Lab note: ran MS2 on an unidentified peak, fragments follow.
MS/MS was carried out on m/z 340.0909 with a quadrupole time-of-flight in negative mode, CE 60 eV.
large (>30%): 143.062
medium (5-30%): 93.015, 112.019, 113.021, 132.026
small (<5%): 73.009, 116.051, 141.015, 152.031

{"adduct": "[M-H]-", "formula": "C18H13F2N3O2", "smiles": "O=C(CNC(=O)c1ccc(F)c(F)c1)Nc1ccc2ncccc2c1"}
